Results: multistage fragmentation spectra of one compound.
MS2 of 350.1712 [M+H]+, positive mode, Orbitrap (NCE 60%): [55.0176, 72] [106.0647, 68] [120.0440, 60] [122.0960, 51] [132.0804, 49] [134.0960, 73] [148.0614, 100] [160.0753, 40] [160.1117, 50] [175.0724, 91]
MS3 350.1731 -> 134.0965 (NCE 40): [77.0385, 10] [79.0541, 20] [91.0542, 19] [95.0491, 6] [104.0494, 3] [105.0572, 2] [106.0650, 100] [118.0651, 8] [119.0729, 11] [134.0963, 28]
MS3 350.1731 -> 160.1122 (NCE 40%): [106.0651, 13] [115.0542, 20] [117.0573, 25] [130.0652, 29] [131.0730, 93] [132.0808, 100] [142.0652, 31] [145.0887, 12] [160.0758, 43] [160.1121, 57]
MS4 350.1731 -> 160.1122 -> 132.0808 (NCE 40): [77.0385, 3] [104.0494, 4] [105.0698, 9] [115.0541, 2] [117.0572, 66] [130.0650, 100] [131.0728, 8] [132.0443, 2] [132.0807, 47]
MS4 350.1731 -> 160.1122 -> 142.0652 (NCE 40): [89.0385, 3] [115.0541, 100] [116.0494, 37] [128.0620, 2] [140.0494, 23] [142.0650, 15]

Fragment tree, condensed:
C18H20N7O+ -(C9H8N6O)-> C9H12N+
C18H20N7O+ -(C7H6N6O)-> C11H14N+ -(C2H4)-> C9H10N+
C18H20N7O+ -(C7H6N6O)-> C11H14N+ -(CH6)-> C10H8N+
Formula	C18H19N7O
Smiles	CCN(C(=O)C1CN(c2cc(-n3cncn3)ncn2)C1)c1ccccc1
